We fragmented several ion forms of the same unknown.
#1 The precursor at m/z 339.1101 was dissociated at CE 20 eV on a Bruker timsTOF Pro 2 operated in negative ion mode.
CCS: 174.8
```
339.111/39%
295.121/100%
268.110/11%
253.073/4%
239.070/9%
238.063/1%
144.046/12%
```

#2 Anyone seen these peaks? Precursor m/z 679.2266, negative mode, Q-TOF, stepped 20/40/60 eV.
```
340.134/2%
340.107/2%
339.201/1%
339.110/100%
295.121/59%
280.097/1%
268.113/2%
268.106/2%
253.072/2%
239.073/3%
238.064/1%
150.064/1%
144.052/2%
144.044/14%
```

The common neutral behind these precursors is 340.1174 from 339.1101 as [M-H]-; 340.1169 from 679.2266 as [2M-H]-.
1. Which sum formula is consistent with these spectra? C17H16N4O4
2. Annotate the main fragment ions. from the [M-H]- precursor, 295.121 C16H15N4O2-, 253.073 C13H9N4O2-, 144.046 C9H6NO-
3. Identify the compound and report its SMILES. CC(C)(C(=O)O)n1cc(NC(=O)c2cc(O)nc3ccccc23)cn1
